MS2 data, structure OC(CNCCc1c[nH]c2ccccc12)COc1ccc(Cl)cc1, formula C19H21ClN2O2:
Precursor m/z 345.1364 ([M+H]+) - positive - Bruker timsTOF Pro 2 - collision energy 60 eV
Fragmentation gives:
[91.054, 10]
[115.054, 23]
[117.058, 15]
[117.070, 32]
[127.055, 21]
[143.073, 40]
[144.081, 100]
CCS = 179.1
